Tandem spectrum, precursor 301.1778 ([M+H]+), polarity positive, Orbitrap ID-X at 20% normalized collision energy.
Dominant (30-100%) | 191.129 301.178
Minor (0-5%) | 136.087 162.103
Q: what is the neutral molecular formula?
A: C15H20N6O
Q: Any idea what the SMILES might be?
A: Cc1cc(N2CCN(Cc3nnc(C4CC4)o3)CC2)ncn1
